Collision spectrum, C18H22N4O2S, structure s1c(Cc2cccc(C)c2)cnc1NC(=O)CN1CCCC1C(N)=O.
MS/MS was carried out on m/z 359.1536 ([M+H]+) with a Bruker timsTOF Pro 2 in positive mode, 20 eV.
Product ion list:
m/z,RelativeIntensity,annotation
127.0875,22,C6H11N2O+
205.0805,7,C11H13N2S+
245.0749,3,C13H13N2OS+
314.1330,100,C17H20N3OS+
359.1544,72,C18H23N4O2S+
